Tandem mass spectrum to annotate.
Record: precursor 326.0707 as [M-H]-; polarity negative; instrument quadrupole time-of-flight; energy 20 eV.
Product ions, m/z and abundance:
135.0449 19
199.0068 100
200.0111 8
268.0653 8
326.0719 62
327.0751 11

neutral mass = 327.0777
formula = C14H17NO6S
rdbe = 7
groups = carboxylic acid, sulfonamide, benzene ring
smiles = O=C(O)CN(C1CCC1)S(=O)(=O)c1cccc2c1OCCO2
